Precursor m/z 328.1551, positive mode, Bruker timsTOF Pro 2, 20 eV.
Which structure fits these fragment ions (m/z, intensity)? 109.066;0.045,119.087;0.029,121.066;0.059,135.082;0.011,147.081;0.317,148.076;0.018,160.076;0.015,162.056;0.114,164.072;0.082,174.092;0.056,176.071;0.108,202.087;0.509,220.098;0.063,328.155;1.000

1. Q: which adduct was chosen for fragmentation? [M+H]+
2. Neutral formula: C19H21NO4
3. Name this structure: 6-[2-hydroxy-3-(2-methylphenoxy)propoxy]-1,2,3,4-tetrahydroquinolin-2-one
4. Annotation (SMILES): Cc1ccccc1OCC(O)COc1ccc2c(c1)CCC(=O)N2
